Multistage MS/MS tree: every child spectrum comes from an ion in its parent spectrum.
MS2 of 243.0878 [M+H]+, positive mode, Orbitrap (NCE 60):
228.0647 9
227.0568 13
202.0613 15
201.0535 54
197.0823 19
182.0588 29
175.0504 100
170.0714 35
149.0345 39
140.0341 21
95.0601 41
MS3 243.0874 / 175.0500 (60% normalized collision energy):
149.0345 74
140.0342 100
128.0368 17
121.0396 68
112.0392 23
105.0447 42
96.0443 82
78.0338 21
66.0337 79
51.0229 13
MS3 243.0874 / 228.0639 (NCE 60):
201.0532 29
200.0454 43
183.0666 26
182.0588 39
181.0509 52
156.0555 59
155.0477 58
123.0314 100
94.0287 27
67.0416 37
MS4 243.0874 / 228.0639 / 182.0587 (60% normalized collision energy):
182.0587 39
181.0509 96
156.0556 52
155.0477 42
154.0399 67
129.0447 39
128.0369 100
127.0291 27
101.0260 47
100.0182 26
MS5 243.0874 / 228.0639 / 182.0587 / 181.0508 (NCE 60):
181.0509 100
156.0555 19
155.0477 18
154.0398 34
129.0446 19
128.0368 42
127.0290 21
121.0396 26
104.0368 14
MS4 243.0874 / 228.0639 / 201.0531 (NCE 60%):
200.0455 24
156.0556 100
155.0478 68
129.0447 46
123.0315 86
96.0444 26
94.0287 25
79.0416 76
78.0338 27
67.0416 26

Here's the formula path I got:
C12H11N4O2+, minus CH3 gives C11H8N4O2+, minus CH2O2 gives C10H6N4+, minus H gives C10H5N4+
C12H11N4O2+, minus CH3 gives C11H8N4O2+, minus CHN gives C10H7N3O2+
formula: C12H10N4O2
smiles: Cn1cc(-c2cn3ccc(C(=O)O)cc3n2)cn1
